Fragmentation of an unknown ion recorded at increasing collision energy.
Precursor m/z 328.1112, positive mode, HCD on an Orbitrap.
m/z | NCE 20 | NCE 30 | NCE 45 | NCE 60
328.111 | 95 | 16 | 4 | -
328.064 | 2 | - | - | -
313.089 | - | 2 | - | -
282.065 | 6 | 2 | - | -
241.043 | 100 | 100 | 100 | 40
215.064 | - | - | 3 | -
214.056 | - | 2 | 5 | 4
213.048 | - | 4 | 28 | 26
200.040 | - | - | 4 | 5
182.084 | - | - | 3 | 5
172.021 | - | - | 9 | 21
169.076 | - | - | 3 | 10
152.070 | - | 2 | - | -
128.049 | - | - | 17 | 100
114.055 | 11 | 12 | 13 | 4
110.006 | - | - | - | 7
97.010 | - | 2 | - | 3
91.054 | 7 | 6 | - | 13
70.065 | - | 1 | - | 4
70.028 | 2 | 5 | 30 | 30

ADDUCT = [M+H]+
FRAGMENTS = 241.043 C13H9N2OS+, 213.048 C12H9N2S+, 114.055 C5H8NO2+, 70.028 C3H4NO+
FORMULA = C17H17N3O2S
SMILES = Cc1nn(-c2ccccc2)c2sc(C(=O)N3CCOCC3)cc12
